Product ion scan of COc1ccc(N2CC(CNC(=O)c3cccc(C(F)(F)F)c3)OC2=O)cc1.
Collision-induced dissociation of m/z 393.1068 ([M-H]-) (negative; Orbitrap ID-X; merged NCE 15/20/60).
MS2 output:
>30%: [107.0370 [C6H5NO-],349.1160 [C18H16F3N2O2-]]
5-30%: [122.0605 [C7H8NO-],188.0320,226.0476]
<5%: [133.0525 [C8H7NO-],227.0555]
